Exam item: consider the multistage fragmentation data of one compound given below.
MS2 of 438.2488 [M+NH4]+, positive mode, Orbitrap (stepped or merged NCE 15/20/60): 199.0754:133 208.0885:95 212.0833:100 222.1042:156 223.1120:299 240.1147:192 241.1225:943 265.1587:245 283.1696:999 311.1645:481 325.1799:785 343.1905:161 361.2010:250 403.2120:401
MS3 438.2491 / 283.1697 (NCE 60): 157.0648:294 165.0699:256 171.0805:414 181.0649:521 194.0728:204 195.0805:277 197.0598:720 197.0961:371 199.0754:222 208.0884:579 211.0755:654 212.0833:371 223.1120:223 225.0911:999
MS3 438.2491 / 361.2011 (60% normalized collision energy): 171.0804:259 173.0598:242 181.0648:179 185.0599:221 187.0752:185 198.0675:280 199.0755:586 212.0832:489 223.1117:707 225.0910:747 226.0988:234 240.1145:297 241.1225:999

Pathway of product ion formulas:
C23H36NO7+, minus C4H13NO5 gives C19H23O2+
C23H36NO7+, minus C2H7NO2 gives C21H29O5+
Formula: C23H32O7
Smiles: COC(=O)C1(C)CCC(O)C2(C)c3cc(O)c(C(C)C)cc3C(O)C(OC(C)=O)C12
